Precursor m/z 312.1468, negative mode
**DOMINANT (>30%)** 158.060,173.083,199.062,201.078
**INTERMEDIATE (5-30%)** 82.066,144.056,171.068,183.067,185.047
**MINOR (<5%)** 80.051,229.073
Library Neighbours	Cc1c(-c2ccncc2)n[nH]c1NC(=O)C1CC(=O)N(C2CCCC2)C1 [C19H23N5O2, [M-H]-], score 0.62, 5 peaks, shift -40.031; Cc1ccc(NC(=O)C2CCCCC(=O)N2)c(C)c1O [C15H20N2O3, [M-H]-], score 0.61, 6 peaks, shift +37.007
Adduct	[M-H]-
Candidate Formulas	C16H19N5O2 (+0.6 ppm), C16H27NOS2 (+2.1 ppm), C13H20FN5O3 (-3.0 ppm); 25 CHNOPSFCl formulas within 10 ppm
Formula	C16H19N5O2
Fragments	201.078 C10H9N4O-; 199.062 C10H7N4O-; 185.047 C9H5N4O-; 183.067 C10H7N4-; 173.083 C9H9N4-
Smiles	CCC(C)(C#N)C(=O)Nc1cc(-c2cccnc2)nn1CCO
Instrument	Bruker timsTOF Pro 2
Collision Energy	40 eV
Ccs	178.9
